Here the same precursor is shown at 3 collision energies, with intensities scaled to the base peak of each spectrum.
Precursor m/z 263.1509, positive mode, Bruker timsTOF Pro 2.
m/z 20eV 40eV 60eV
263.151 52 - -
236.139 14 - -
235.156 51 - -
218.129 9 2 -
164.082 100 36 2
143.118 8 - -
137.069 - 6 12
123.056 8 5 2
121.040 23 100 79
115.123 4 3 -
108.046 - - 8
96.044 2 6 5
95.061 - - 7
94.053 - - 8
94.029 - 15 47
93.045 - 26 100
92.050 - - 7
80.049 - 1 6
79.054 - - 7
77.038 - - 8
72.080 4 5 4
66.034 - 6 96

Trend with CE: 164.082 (C8H10N3O+) dominant early, 93.045 (C5H5N2+) dominant late.
ADDUCT	[M+H]+
FRAGMENTS	236.139 C12H18N3O2+, 235.156 C12H19N4O+, 164.082 C8H10N3O+, 121.040 C6H5N2O+, 94.029 C5H4NO+, 93.045 C5H5N2+, 66.034 C4H4N+
FORMULA	C13H18N4O2
SMILES	CCCC1C(=O)NCCN1C(=O)c1cncnc1C
NAME	4-(4-methylpyrimidine-5-carbonyl)-3-propylpiperazin-2-one
